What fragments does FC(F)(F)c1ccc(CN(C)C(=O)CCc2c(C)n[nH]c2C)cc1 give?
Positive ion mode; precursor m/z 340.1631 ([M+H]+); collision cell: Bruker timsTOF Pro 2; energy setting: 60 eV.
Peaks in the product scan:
(68.0501,9) (109.0450,13) (109.0763,100) (127.0357,2) (159.0420,27)
Collision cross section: 167.5
